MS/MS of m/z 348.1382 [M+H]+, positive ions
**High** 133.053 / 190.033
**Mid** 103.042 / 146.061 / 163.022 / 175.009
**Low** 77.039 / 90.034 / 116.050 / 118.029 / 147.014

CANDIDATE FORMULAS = C17H21N3O3S (+1.6 ppm), C14H28ClF2NS2 (-3.0 ppm), C9H25N5O5S2 (+3.5 ppm), C11H21ClF3N5O2 (-7.7 ppm); 72 CHNOPSFCl formulas within 10 ppm
FORMULA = C17H21N3O3S
RDBE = 9
SMILES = COc1ccc(-c2ncc(C(=O)N3CCNC(CCO)C3)s2)cc1
INSTRUMENT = Bruker timsTOF Pro 2
COLLISION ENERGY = 60 eV
CCS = 193.4
